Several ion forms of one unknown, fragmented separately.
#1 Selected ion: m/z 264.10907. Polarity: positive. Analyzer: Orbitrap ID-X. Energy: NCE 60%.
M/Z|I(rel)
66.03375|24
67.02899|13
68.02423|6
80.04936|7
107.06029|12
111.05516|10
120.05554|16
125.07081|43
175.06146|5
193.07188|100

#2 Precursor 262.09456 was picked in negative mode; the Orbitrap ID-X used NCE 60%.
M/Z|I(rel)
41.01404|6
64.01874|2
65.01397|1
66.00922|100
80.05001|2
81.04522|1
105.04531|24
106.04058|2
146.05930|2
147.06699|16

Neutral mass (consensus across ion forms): 263.1018 from 264.10907 as [M+H]+, 263.1018 from 262.09456 as [M-H]-
1. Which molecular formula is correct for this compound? C11H13N5O3
2. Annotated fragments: from the [M-H]- precursor, 147.06699 C7H7N4-
3. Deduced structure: Cc1cc(C)n2nc(C(=O)N(C)CC(=O)O)nc2n1
